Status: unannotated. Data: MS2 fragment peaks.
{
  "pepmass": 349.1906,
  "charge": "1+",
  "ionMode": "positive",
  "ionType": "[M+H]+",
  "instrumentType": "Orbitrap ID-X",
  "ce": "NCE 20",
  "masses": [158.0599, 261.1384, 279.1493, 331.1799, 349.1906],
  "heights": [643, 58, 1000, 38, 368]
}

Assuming [M+H]+, what neutral mass results? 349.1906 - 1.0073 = 348.1833 Da.
5 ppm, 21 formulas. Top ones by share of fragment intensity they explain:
C22H24N2O2 -1.3 ppm, 100%
C15H21FN8O +3.1 ppm, 98%
C9H23F3N8O3 -3.4 ppm, 94%
C22H24N2O2 was retained as the molecular formula: -1.3 ppm, RDBE 12, best fragment agreement.
Fragment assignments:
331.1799 C22H23N2O+, loss of water (H2O)
279.1493 C18H19N2O+, loss of C4H6O
261.1384 C18H17N2+, loss of C4H8O2
158.0599 C10H8NO+, loss of C12H17NO
Fragments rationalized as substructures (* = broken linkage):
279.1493 *N(Cc1cc2ccccc2[nH]c1=O)c1ccc(C)c(C)c1
158.0599 *Cc1cc2ccccc2[nH]c1=O
Output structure CCCC(=O)N(Cc1cc2ccccc2[nH]c1=O)c1ccc(C)c(C)c1, formula C22H24N2O2.
